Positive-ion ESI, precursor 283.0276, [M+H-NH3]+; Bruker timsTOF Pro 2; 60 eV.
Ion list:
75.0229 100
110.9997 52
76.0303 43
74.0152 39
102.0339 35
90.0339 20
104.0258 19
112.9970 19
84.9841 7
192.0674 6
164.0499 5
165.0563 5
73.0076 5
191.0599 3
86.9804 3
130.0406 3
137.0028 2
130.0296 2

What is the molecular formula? C15H10ClN3O2
Structure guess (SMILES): NC(=O)c1ccccc1-c1nc(-c2cccc(Cl)c2)no1
